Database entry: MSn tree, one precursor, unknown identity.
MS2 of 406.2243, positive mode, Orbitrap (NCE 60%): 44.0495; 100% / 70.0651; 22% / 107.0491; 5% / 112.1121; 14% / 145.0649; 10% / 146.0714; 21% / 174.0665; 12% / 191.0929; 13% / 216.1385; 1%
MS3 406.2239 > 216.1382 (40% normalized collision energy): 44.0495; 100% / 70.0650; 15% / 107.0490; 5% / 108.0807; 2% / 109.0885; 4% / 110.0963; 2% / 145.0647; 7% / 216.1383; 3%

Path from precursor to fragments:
C23H28N5O2+ -(C9H10N4O)-> C14H18NO+
adduct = [M+H]+
formula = C23H27N5O2
smiles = c1ccc2c(c1)OC1(CCN(C)CC1)CC2NC(=O)c1cc(C)nc2n[nH]c(C)c12
